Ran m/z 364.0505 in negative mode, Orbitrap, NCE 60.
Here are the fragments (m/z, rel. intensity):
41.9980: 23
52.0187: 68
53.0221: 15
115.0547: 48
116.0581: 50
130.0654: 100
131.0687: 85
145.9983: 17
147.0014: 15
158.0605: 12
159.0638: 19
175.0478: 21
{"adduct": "[M+Cl]-", "formula": "C14H14F3N3OS", "smiles": "c1cscc1C(=O)NCCn1nc(C(F)(F)F)cc1C1CC1"}
